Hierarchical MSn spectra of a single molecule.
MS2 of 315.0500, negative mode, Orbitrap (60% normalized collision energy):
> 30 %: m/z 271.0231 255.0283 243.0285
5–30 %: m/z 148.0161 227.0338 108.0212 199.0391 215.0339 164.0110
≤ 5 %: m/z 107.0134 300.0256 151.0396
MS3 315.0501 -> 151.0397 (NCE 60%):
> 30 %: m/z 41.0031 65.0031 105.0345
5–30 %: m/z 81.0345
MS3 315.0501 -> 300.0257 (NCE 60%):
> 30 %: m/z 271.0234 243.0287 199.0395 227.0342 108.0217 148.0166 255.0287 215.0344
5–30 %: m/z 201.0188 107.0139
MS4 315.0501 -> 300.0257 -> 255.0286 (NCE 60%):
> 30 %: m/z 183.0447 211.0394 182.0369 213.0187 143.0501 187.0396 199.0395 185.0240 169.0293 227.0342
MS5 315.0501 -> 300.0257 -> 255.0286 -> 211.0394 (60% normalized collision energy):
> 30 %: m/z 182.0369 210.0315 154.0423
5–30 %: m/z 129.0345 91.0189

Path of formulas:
C16H11O7- -(C8H4O4)-> C8H7O3-
C16H11O7- -(CH3)-> C15H8O7- -(CHO2)-> C14H7O5- -(CO2)-> C13H7O3-
PRECURSOR_TYPE: [M-H]-
MolecularFormula: C16H12O7
Compound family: O-methylated flavonoids
Any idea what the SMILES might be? COc1c(-c2ccc(O)c(O)c2)oc2cc(O)cc(O)c2c1=O
Chemical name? 3-O-Methylquercetin
What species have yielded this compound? Cistus laurifolius, Vitex polygama, Vellozia streptophylla, Solanum incanum and 63 more
